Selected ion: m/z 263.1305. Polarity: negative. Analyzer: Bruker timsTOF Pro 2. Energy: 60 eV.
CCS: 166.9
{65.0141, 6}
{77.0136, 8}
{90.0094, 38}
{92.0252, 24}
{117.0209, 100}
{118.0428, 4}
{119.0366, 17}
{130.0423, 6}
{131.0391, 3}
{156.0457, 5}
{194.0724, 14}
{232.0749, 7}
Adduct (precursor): [M-H]-
Give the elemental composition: C16H16N4
How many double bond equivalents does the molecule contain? 11
Inferred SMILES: CC1(C)C(Nc2cnc(C#N)cn2)C1c1ccccc1
